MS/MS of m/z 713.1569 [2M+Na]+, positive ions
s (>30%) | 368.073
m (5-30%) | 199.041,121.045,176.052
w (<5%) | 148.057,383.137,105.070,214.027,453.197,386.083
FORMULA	C18H16FNO3S
GROUPS	sulfone, benzene ring, aryl fluoride
SMILES	Cc1cccc(CS(=O)(=O)Cc2coc(-c3ccc(F)cc3)n2)c1
INSTRUMENT	Bruker timsTOF Pro 2
COLLISION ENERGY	60 eV
CCS	248.8
